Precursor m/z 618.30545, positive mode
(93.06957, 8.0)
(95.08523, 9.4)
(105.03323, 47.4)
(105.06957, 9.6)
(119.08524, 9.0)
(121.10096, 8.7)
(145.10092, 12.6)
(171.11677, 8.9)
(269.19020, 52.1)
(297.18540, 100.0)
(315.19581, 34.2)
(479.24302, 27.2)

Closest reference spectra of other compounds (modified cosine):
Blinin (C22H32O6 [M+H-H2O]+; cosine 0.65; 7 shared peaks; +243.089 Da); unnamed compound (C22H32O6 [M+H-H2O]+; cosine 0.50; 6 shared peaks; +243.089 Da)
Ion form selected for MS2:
[M+NH4]+
Formula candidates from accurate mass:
C22H49Cl2F2N6O2PS (-0.7 ppm), C36H40O8 (-1.2 ppm), C31H44Cl2F6 (-1.3 ppm); 277 CHNOPSFCl formulas within 5 ppm
Which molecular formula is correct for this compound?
C36H40O8
Parent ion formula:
C36H44NO8+
Which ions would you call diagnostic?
105.03323 = benzoyl
Can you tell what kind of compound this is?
Diterpenoids
Structure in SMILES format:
CC(=O)OC12CC(C)C(OC(=O)c3ccccc3)C1C=C(C)C(OC(=O)c1ccccc1)CC(=O)C(C)(C)C=CC(C)C2=O
MS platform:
Orbitrap ID-X
Which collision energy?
NCE 15/20/60 merged
